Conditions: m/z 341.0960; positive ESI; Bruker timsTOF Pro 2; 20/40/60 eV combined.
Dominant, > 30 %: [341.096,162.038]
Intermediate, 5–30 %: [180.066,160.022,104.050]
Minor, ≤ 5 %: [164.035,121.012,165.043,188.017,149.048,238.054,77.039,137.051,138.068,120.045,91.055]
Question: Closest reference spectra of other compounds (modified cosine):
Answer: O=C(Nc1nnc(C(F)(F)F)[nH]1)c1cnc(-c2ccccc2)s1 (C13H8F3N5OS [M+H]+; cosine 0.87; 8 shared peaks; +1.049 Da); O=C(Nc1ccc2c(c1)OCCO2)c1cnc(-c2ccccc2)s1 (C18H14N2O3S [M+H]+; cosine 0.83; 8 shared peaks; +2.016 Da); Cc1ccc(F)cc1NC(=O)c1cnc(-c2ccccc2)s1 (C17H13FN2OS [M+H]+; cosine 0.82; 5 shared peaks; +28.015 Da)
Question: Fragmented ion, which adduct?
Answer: [M+H]+
Question: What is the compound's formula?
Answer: C18H16N2O3S
Question: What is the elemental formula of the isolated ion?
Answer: C18H17N2O3S+
Question: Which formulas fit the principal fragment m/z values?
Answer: 180.066 C9H10NO3+; 162.038 C9H8NS+; 160.022 C9H6NS+
Question: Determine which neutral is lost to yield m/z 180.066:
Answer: C9H7NS
Question: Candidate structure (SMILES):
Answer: COc1cc(NC(=O)c2cnc(-c3ccccc3)s2)cc(OC)c1
